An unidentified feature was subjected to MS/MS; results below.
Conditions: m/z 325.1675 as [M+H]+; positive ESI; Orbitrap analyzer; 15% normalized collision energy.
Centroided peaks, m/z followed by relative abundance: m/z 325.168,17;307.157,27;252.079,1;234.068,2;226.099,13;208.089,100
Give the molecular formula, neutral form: C17H25ClN2O2. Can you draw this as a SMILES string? CC(C)CNC(=O)N1CCC(C(O)c2ccc(Cl)cc2)CC1.
